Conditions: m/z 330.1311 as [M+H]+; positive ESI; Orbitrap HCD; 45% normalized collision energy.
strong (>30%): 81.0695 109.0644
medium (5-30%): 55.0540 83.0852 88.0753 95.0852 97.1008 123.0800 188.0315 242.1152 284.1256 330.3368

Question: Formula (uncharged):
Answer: C16H18F3NO3
Question: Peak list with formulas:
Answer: 284.1256 C15H17F3NO+; 109.0644 C7H9O+; 81.0695 C6H9+
